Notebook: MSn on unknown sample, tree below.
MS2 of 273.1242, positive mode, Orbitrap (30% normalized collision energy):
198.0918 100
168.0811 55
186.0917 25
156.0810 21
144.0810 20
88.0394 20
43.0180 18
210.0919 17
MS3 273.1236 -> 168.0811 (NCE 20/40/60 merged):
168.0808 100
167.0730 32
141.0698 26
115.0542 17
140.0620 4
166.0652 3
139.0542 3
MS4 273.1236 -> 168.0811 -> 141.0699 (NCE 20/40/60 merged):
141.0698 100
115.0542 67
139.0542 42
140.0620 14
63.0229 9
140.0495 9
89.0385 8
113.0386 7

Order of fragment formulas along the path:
C15H17N2O3+ -(C3H7NO3)-> C12H10N+ -(CHN)-> C11H9+
Q: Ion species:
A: [M+H]+
Q: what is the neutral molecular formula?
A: C15H16N2O3
Q: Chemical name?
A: L-ANAP
Q: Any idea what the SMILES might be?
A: CC(=O)c1ccc2cc(NCC(N)C(=O)O)ccc2c1
